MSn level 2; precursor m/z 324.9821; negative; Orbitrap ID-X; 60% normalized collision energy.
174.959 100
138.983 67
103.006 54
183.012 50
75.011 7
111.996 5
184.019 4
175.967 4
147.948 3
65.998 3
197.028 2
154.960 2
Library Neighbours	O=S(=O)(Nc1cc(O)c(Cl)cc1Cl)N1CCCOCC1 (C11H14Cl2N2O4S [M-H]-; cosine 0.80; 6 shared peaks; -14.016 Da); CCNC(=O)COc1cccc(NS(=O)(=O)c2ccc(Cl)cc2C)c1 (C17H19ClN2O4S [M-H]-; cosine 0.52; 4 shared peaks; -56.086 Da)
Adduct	[M-H]-
Formula	C10H12Cl2N2O4S
Fragments	175.967 C6H4Cl2NO-; 111.996 C5H3ClN-
Groups	phenol, aniline nitrogen, sulfonamide, benzene ring, morpholine, aryl chloride
Name	N-(2,4-dichloro-5-hydroxyphenyl)morpholine-4-sulfonamide
Smiles	O=S(=O)(Nc1cc(O)c(Cl)cc1Cl)N1CCOCC1
